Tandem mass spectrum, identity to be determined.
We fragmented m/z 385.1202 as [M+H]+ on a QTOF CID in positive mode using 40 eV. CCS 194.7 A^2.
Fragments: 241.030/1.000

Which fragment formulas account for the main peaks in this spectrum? 241.030 C12H8F3S+
Which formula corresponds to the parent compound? C18H19F3N2O2S
Equivalents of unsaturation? 9
Top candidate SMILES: CNC(=O)C1CN(Cc2ccc(-c3ccc(C(F)(F)F)cc3)s2)CCO1
